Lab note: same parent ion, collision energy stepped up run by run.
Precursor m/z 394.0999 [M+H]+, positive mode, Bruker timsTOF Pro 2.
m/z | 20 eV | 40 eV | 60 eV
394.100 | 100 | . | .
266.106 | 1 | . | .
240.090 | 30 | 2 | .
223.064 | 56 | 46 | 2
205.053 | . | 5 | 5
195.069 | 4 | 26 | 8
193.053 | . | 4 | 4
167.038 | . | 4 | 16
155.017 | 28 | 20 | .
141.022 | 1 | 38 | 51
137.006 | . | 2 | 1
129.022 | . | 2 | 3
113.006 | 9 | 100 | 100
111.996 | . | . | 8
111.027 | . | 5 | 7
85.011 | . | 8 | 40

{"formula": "C18H20ClN3O3S", "smiles": "O=C(O)CC(NC(=O)C1CCN(c2ccc(Cl)cn2)CC1)c1cccs1"}
